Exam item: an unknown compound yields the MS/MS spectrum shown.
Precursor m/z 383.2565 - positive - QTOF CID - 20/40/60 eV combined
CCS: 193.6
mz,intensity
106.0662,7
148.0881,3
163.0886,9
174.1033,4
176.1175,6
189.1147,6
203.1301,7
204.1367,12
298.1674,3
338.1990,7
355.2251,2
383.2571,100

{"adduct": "[M+H]+", "neutral_mass": "382.2481", "precursor_ion": "C21H31N6O+", "formula": "C21H30N6O", "rdbe": "10", "groups": "amide, tertiary amine, aniline nitrogen, pyridine, pyrrolidine, pyrimidine", "smiles": "Cc1ccc(CN(C)C(=O)c2nc(C)c(C)c(N3CCC(N(C)C)C3)n2)nc1"}
